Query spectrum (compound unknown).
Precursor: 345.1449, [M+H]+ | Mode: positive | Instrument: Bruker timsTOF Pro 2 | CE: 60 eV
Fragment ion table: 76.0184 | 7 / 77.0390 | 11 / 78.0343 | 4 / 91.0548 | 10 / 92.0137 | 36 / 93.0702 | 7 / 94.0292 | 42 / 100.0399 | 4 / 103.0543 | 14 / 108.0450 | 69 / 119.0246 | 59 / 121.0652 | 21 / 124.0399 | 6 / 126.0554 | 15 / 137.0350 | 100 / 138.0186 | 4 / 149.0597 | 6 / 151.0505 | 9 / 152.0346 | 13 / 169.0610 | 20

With [M+H]+ as the ion type, we get M = 345.1449 - 1.0073 = 344.1376.
The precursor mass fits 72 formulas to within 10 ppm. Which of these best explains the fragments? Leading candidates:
C11H20N8O3S -0.8 ppm, 100%
C18H20N2O5 +1.2 ppm, 100%
C15H21FN2O6 -2.2 ppm, 100%
Tied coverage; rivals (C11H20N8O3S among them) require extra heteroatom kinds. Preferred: C18H20N2O5, +1.2 ppm, RDBE 10.
Key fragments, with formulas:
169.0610 C7H9N2O3+, loss of C11H12O2
137.0350 C6H5N2O2+, loss of C12H16O3
126.0554 C6H8NO2+, loss of C12H13NO3
121.0652 C8H9O+, loss of C10H12N2O4
119.0246 C6H3N2O+, loss of C12H18O4
108.0450 C6H6NO+, loss of C12H15NO4
103.0543 C8H7+, loss of C10H14N2O5
94.0292 C5H4NO+, loss of C13H17NO4
92.0137 C5H2NO+, loss of C13H19NO4
For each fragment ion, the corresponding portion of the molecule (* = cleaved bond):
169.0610 *NC(=O)c1c[nH]c(=O)cc1OC
137.0350 *NC(=O)c1c[nH]c(=O)cc1*
126.0554 *c1c[nH]c(=O)cc1OC
121.0652 *c1ccc(OCC)cc1*
It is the C18H20N2O5 compound drawn as CCOc1ccc2c(c1)C(NC(=O)c1c[nH]c(=O)cc1OC)CCO2.
